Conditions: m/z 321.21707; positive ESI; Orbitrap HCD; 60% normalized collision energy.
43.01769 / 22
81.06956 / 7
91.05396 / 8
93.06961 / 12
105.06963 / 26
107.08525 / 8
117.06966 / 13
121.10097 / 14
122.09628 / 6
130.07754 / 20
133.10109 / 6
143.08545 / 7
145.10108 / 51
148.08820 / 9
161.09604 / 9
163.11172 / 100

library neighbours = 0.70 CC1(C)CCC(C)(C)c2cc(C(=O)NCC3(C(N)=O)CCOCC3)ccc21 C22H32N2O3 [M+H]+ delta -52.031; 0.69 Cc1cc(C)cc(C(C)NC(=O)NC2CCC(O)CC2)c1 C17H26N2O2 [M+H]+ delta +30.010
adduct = [M+H]+
candidate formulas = C18H28N2O3 (-0.6 ppm), C11H28N8OS (-2.8 ppm), C15H29FN2O4 (-4.2 ppm); 8 CHNOPSFCl formulas within 5 ppm
formula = C18H28N2O3
smiles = Cc1cc2c(o1)CC(C)(C)CC2NC(=O)NC1CCC(O)CC1
